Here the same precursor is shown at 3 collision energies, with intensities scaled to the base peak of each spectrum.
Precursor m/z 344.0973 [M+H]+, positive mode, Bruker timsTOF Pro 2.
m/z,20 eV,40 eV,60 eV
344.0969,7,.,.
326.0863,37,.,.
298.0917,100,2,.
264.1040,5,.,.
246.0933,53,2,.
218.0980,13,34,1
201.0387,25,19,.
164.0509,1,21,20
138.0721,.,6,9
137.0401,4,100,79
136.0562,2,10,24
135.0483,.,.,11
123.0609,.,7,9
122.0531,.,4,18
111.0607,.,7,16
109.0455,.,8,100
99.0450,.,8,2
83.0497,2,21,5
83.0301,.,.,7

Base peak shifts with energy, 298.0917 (C14H17FNO3S+) first, then 109.0455 (C7H6F+) at the top of the ramp.
FORMULA	C15H18FNO5S
SMILES	CS(=O)(=O)Cc1ccc(F)cc1CNC(=O)C1(C(=O)O)CCC1
